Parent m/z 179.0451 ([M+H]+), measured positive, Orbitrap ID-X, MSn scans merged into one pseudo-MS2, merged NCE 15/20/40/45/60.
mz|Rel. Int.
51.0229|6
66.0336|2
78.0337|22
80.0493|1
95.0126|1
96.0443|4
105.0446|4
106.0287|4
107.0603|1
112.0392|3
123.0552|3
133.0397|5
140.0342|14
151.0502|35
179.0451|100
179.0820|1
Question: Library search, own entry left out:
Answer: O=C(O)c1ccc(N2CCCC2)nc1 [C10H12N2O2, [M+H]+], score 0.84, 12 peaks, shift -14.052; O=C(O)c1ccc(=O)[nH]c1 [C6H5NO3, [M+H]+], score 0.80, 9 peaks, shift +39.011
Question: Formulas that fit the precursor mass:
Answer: C8H6N2O3 (-0.1 ppm), C6H8F2N2S (+1.1 ppm)
Question: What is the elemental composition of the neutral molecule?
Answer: C8H6N2O3
Question: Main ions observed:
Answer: 151.0502 C7H7N2O2+, 133.0397 C7H5N2O+, 105.0446 C6H5N2+
Question: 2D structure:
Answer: O=C(O)c1ccc2nc(O)cn2c1
